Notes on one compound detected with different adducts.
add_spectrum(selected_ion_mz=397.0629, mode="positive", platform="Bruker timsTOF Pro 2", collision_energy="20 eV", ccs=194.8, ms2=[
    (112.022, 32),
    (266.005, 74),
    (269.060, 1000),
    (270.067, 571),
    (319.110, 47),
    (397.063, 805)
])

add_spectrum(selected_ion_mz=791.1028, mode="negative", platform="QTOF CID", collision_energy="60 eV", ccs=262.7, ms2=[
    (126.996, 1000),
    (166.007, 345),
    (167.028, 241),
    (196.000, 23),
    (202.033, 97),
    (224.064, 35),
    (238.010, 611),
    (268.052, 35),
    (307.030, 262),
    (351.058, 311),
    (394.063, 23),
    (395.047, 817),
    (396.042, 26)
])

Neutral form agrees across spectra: 396.0556 from 397.0629 as [M+H]+; 396.0550 from 791.1028 as [2M-H]-.
1. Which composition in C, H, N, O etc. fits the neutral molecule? C17H17ClN2O5S
2. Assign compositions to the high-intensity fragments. from the [M+H]+ precursor, 269.060 C11H13N2O4S+; 266.005 C12H9ClNO2S+; 112.022 C5H6NS+
3. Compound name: 4-{2-[(4-chlorophenoxy)methyl]-4-methyl-1,3-thiazole-5-carbonyl}morpholine-2-carboxylic acid
4. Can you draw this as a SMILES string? Cc1nc(COc2ccc(Cl)cc2)sc1C(=O)N1CCOC(C(=O)O)C1
